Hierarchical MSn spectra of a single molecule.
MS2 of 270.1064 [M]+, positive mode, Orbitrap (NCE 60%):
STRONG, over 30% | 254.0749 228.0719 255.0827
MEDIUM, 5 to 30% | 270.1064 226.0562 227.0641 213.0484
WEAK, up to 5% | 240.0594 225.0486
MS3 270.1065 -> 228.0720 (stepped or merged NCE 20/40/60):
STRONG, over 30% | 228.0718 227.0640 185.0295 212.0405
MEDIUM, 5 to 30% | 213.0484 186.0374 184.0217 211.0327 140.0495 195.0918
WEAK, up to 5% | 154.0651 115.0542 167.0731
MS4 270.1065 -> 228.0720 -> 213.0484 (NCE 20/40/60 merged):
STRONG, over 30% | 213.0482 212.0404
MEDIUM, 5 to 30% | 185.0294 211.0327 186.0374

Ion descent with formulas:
C15H16N3S+ -(C2H4N)-> C13H12N2S+ -(CH3)-> C12H9N2S+
Formula	C15H16N3S+
Smiles	CNc1ccc2nc3ccc(=[N+](C)C)cc-3sc2c1
